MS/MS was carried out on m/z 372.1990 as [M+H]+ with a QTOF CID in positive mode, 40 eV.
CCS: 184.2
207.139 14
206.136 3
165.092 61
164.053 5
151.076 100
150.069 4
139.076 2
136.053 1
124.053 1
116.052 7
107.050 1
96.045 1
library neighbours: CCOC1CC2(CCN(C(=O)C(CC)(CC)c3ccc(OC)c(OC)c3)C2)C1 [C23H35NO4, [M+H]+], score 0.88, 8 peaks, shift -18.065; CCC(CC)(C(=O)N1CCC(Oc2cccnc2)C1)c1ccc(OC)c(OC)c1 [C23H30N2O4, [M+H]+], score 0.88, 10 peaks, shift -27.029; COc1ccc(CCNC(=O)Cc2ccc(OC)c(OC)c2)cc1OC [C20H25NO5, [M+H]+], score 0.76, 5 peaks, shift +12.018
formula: C19H27F2NO4
precursor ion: C19H28F2NO4+
fragments: 164.053 C6H8F2NO2+; 116.052 C5H7FNO+
smiles: CCC(CC)(C(=O)N1CCC(OC(F)F)C1)c1ccc(OC)c(OC)c1
